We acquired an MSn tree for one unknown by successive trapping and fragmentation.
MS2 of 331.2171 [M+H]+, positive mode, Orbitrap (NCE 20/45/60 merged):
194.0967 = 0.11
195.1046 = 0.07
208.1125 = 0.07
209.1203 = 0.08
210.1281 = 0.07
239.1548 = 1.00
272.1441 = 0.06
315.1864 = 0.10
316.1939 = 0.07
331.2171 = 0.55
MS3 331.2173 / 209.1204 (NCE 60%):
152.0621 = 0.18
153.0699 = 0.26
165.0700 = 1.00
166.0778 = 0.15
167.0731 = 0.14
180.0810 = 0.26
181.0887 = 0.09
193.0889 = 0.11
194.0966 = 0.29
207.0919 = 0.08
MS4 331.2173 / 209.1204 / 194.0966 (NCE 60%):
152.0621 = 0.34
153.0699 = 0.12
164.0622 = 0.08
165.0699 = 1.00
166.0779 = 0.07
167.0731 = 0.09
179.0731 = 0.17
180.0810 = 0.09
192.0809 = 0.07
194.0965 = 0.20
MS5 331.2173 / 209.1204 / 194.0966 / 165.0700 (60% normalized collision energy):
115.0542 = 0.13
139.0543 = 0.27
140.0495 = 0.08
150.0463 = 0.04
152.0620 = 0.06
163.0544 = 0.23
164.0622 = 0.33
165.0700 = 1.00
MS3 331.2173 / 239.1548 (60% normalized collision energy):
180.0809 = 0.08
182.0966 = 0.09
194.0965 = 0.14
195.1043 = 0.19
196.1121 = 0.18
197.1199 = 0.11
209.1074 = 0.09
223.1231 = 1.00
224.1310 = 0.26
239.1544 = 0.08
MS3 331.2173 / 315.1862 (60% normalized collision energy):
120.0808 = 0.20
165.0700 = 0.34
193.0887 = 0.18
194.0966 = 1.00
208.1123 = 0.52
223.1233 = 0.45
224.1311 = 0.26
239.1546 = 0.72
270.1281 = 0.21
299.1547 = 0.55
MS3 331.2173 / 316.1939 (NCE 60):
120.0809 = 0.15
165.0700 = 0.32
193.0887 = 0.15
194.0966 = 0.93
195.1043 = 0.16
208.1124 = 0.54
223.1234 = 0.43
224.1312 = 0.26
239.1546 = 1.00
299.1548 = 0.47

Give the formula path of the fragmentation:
C23H27N2+, minus C8H12N gives C15H15N+, minus CH3 gives C14H12N+, minus CH3N gives C13H9+
C23H27N2+, minus C7H8 gives C16H19N2+
C23H27N2+, minus CH4 gives C22H23N2+
C23H27N2+, minus CH3 gives C22H24N2+
Formula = C23H26N2
Name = Leucomalachite green
Smiles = CN(C)c1ccc(C(c2ccccc2)c2ccc(N(C)C)cc2)cc1
